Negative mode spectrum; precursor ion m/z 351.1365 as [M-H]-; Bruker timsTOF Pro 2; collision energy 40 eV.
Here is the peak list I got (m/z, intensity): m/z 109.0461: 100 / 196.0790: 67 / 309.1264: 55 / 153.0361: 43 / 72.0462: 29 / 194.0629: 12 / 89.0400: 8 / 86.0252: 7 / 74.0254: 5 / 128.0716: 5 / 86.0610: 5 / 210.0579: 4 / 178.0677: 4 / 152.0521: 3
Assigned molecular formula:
C17H21FN2O5
What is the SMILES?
CC(=O)N(CC(=O)O)CC1CN(C(=O)c2cccc(F)c2C)CCO1
Which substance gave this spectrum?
2-(N-{[4-(3-fluoro-2-methylbenzoyl)morpholin-2-yl]methyl}acetamido)acetic acid
